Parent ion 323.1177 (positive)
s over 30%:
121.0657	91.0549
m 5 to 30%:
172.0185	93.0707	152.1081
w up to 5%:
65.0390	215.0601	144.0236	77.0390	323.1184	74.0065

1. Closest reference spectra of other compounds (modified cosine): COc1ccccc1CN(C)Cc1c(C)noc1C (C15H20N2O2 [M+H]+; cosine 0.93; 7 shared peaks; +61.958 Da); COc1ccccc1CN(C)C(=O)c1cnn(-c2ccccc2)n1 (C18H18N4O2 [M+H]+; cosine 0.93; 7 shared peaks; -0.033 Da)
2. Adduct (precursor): [M+H]+
3. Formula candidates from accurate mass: C9H21F2N2O6P (-0.3 ppm), C8H17F3N4O6 (+1.3 ppm), C14H18N4O3S (+1.4 ppm), C9H21F3N4OS2 (-1.4 ppm), C14H16ClFN6 (-1.5 ppm); 61 CHNOPSFCl formulas within 10 ppm
4. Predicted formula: C14H18N4O3S
5. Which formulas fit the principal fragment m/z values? 152.1081 C9H14NO+, 121.0657 C8H9O+, 93.0707 C7H9+, 91.0549 C7H7+, 65.0390 C5H5+
6. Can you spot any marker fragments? 91.0549 = benzyl/tropylium, 77.0390 = phenyl
7. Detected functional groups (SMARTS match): amide, methoxy, thioether, benzene ring
8. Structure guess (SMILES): COc1ccccc1CN(C)C(=O)CSc1n[nH]c(=O)n1C
9. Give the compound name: N-[(2-methoxyphenyl)methyl]-N-methyl-2-[(4-methyl-5-oxo-4,5-dihydro-1H-1,2,4-triazol-3-yl)sulfanyl]acetamide
10. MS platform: Bruker timsTOF Pro 2
11. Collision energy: 20/40/60 eV combined
12. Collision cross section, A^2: 173.4
